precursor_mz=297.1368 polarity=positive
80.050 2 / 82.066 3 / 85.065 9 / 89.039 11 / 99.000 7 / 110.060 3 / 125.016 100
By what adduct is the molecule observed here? [M+H]+
Which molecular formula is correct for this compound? C15H21ClN2O2
Which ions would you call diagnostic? 125.016 = chlorobenzyl
Structure, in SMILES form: N(C)(Cc1ccccc1Cl)C(=O)C1(OC)CCNCC1
Instrument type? Bruker timsTOF Pro 2
Collision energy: 60 eV
CCS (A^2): 165.8
